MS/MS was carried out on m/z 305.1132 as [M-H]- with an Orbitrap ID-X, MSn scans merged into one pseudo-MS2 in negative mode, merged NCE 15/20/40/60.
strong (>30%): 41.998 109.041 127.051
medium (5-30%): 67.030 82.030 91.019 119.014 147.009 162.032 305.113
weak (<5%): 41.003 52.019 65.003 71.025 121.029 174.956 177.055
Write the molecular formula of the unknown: C15H18N2O5. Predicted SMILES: COc1ccc(CC(=O)NC2CCC(=O)NC2=O)cc1OC.
